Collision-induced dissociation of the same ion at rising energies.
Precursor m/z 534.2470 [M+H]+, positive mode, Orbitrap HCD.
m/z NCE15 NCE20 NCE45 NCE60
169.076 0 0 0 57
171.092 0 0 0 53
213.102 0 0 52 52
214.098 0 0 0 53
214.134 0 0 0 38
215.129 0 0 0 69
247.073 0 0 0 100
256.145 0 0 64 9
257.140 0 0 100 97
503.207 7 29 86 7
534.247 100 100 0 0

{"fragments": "503.207 C29H26F3N4O+; 257.140 C14H17N4O+; 215.129 C12H15N4+; 213.102 C13H13N2O+", "formula": "C30H30F3N5O", "smiles": "CNC(=O)CCc1cc(-c2ccc(-c3ccc(C(F)(F)F)cc3)cc2)nn1-c1ccc(N2CCNCC2)cc1", "name": "ILK-IN-2"}
